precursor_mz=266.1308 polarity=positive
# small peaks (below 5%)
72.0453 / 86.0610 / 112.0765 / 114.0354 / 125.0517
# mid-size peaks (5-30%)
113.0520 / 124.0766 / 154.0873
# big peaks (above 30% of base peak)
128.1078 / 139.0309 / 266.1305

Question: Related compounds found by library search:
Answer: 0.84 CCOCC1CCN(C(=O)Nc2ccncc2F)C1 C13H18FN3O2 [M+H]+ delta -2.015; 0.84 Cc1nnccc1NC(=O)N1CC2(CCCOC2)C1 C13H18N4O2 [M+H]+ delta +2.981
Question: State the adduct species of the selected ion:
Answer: [M+H]+
Question: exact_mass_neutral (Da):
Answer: 265.1227
Question: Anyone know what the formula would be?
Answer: C13H16FN3O2
Question: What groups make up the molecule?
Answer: urea; pyridine; morpholine; aryl fluoride
Question: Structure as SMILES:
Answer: O=C(Nc1ccncc1F)N1CCOCC1C1CC1
Question: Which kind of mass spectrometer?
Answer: Bruker timsTOF Pro 2
Question: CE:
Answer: 20 eV
Question: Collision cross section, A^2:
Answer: 162.7
